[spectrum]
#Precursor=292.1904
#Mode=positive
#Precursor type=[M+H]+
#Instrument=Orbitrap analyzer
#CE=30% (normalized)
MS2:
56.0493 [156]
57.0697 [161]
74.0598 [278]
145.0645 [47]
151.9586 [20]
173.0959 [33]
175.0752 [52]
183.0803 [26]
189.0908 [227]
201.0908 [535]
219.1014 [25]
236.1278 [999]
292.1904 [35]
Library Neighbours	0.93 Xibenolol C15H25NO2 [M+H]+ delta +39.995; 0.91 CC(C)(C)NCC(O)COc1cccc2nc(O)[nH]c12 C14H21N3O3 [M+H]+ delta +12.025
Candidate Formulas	C15H27F2NS (-0.4 ppm), C17H25NO3 (-1.1 ppm), C12H26ClN5O (+1.8 ppm), C11H26N5O2P (+2.4 ppm); 6 CHNOPSFCl formulas within 5 ppm
Formula	C17H25NO3
Fragments	236.1278 C13H18NO3+, 201.0908 C13H13O2+, 189.0908 C12H13O2+, 175.0752 C11H11O2+, 145.0645 C10H9O+, 74.0598 C3H8NO+, 57.0697 C4H9+, 56.0493 C3H6N+
Diagnostic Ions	57.0697 = butyl cation
Class	Benzenoids > Tetralins
Name	Levobunolol
Smiles	CC(C)(C)NCC(O)COc1cccc2c1CCCC2=O
